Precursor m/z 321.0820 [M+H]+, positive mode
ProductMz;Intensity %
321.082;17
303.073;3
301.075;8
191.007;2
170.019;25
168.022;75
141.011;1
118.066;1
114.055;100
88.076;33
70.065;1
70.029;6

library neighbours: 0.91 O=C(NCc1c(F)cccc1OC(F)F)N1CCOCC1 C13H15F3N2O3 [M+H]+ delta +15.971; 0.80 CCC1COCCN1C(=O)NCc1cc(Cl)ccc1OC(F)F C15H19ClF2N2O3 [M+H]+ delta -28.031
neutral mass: 320.0739
candidate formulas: C12H16O10 (+1.2 ppm), C13H15ClF2N2O3 (+2.5 ppm), C12H15F2N2O4P (+3.0 ppm), C13H18ClFN2O2S (-4.5 ppm), C7H13F4N6O2P (-8.3 ppm); 76 CHNOPSFCl formulas within 10 ppm
formula: C13H15ClF2N2O3
fragments: 301.075 C13H15ClFN2O3+, 168.022 C8H7ClNO+, 114.055 C5H8NO2+, 88.076 C4H10NO+, 70.029 C3H4NO+
smiles: O=C(NCc1cc(Cl)ccc1OC(F)F)N1CCOCC1
instrument: Bruker timsTOF Pro 2
collision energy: 20 eV
ccs: 169.1
